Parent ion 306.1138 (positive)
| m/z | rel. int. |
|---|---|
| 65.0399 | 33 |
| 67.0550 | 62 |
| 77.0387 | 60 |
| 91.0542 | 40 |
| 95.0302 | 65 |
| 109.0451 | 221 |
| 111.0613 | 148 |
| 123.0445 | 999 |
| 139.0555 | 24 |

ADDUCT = [M+H]+
FORMULA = C16H16FNO4
GROUPS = carboxylic acid; amide; benzene ring; furan; aryl fluoride
SMILES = Cc1cc(C)c(C(=O)NC(C(=O)O)c2ccc(F)c(C)c2)o1
INSTRUMENT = Bruker timsTOF Pro 2
COLLISION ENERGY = 60 eV
CCS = 244.0
